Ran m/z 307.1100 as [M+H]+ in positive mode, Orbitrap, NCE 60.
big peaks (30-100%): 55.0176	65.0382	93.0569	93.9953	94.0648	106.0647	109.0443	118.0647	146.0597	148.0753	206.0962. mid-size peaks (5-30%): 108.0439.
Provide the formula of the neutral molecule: C15H18N2O3S. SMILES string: CNS(=O)(=O)c1ccc(NC(=O)C2CC3C=CC2C3)cc1.
